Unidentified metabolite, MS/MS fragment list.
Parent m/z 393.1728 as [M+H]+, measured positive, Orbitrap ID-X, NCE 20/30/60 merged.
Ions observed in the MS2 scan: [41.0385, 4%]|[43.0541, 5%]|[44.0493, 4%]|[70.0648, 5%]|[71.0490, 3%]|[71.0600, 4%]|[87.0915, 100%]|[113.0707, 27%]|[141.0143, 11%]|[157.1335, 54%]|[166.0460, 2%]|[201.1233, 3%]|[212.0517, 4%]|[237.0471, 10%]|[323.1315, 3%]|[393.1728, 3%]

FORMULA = C19H22F2N4O3
SMILES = CC(C)C(=O)N1CCN(C(=O)NCc2cc(-c3ccc(F)cc3F)on2)CC1
